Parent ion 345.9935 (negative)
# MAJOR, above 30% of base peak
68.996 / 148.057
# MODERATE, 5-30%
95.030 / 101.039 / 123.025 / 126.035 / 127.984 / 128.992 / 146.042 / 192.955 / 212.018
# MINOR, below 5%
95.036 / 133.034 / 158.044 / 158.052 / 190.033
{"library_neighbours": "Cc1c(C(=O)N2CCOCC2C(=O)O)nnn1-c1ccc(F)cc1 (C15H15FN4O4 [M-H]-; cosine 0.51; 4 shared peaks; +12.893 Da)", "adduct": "[M-H]-", "formula": "C11H10ClF4NO3S", "fragments": "212.018 C9H7FNO2S-, 128.992 C6H3ClF-, 95.030 C6H4F-, 68.996 CF3-", "smiles": "O=S(=O)(NC1(C(F)(F)F)CCOC1)c1ccc(F)cc1Cl", "name": "2-chloro-4-fluoro-N-[3-(trifluoromethyl)oxolan-3-yl]benzene-1-sulfonamide", "instrument": "Bruker timsTOF Pro 2", "collision_energy": "60 eV", "ccs": "159.7"}
